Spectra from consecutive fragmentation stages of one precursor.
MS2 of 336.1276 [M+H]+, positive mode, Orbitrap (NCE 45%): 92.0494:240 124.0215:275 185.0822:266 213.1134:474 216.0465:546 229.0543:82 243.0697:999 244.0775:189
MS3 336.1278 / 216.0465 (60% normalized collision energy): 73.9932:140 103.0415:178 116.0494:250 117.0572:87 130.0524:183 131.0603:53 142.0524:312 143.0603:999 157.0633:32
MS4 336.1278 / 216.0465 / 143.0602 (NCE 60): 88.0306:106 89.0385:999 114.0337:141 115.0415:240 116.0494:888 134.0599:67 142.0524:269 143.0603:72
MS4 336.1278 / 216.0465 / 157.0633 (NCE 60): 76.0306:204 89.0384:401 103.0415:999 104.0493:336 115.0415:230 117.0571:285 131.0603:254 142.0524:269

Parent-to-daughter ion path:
C18H18N5S+, minus C8H10N gives C10H8N4S+, minus CHNS gives C9H7N3+
{"formula": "C18H17N5S", "smiles": "CCn1c(SCc2cccnc2)nnc1-c1c[nH]c2ccccc12"}
